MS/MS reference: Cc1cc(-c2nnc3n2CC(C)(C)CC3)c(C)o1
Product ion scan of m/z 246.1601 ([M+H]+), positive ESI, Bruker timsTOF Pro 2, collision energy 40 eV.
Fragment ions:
# Large, 30-100%
122.0613, 134.0720 [C7H8N3+], 148.0853, 162.1033 [C9H12N3+], 177.0910 [C9H11N3O+], 190.0987 [C10H12N3O+], 246.1614 [C14H20N3O+]
# Medium, 5-30%
95.0503 [C6H7O+], 95.0618, 135.0798, 147.0800, 149.0932, 172.0881 [C10H10N3+], 188.1190 [C11H14N3+], 203.1424, 204.1142 [C11H14N3O+], 204.1507 [C12H18N3+], 216.1143 [C12H14N3O+], 218.1663 [C13H20N3+]
Ion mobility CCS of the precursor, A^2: 159.1
